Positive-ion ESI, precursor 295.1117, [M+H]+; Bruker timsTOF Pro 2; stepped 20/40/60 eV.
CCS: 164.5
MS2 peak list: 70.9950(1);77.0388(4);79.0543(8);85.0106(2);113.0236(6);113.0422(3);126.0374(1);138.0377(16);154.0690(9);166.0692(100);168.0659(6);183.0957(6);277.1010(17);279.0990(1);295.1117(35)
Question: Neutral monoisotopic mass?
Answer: 294.1038
Question: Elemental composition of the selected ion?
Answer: C14H19N2O3S+
Question: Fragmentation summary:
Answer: 277.1010 C14H17N2O2S+, 183.0957 C9H15N2S+, 166.0692 C9H12NS+, 154.0690 C8H12NS+, 138.0377 C7H8NS+
Question: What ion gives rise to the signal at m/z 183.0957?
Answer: C9H15N2S+
Question: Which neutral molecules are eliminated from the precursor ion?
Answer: H2O (water) to 277.1010
Question: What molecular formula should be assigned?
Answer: C14H18N2O3S
Question: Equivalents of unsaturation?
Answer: 7
Question: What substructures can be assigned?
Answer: carboxylic acid, amide, thiazole
Question: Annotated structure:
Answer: O=C(O)C1CC1C(=O)NCCc1nc2c(s1)CCCC2
Question: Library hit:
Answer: 2-{[2-(4,5,6,7-tetrahydro-1,3-benzothiazol-2-yl)ethyl]carbamoyl}cyclopropane-1-carboxylic acid
